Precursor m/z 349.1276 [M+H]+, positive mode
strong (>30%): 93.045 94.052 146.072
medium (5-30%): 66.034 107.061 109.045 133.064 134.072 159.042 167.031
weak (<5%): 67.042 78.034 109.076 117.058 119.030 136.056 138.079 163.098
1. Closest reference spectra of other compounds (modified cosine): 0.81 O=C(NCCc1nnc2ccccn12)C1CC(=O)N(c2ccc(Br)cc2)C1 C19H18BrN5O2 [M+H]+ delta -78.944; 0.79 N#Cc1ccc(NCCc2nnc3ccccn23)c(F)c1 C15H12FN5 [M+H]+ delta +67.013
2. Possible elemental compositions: C17H15F3N4O (+1.5 ppm), C13H23F3O5S (-4.3 ppm), C17H18F2N4S (-4.9 ppm), C14H21F5O2S (+6.0 ppm); 91 CHNOPSFCl formulas within 10 ppm
3. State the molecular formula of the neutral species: C17H15F3N4O
4. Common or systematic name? N-(2-{[1,2,4]triazolo[4,3-a]pyridin-3-yl}ethyl)-2-[3-(trifluoromethyl)phenyl]acetamide
5. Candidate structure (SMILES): O=C(Cc1cccc(C(F)(F)F)c1)NCCc1nnc2ccccn12
6. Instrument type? Bruker timsTOF Pro 2
7. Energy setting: 60 eV
8. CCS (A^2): 165.4
